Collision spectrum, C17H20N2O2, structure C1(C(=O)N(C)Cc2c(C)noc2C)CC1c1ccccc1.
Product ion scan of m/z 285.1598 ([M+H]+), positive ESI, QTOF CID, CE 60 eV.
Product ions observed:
127.0545 100 C10H7+
115.0547 89 C9H7+
91.0544 62 C7H7+
117.0699 39 C9H9+
143.0732 36 C10H9N+
68.0489 14 C4H6N+
126.0468 9 C10H6+
77.0388 7 C6H5+
82.0646 5 C5H8N+
145.0657 3 C10H9O+
75.0226 2 C6H3+
156.0831 2 C11H10N+
144.0583 2 C10H8O+
